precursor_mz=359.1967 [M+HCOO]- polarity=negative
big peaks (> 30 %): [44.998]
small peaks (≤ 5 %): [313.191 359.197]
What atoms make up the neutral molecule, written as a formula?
C19H26N2O2
Can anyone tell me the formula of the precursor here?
C20H27N2O4-
Structure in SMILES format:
O=C(CC1CCCCC1)NCC1CC(=O)N(c2ccccc2)C1
Instrument:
Orbitrap ID-X
Collision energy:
NCE 15
